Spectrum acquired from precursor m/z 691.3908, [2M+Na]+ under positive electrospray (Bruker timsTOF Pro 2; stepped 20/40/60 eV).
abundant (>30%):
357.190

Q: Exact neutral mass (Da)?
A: 334.2005
Q: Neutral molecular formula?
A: C17H26N4O3
Q: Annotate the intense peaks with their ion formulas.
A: 357.190 C17H26N4NaO3+
